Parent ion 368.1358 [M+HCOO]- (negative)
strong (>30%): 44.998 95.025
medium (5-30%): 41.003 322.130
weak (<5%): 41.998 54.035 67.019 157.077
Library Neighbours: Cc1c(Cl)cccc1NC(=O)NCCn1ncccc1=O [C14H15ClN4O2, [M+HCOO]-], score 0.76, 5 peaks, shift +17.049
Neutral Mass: 323.1382
Formula: C17H17N5O2
Fragments: 322.130 C17H16N5O2-, 95.025 C4H3N2O-, 54.035 C3H4N-, 41.003 C2HO-
Diagnostic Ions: 41.998 = cyanate
Smiles: Cn1nc(-c2ccccc2)cc1C(=O)NCCn1ncccc1=O
Instrument: Orbitrap ID-X, MSn scans merged into one pseudo-MS2
Collision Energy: NCE 15/20/40/60 merged
